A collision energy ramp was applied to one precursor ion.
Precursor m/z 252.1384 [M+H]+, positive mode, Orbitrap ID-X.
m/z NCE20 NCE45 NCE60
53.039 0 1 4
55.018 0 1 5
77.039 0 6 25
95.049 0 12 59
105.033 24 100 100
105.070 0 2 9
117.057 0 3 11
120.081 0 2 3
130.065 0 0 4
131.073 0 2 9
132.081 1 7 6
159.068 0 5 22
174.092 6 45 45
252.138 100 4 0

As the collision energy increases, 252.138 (C17H18NO+) gives way to 105.033 (C7H5O+) as the dominant ion.
formula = C17H17NO
smiles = Cc1ccc(C)c(NC=CC(=O)c2ccccc2)c1
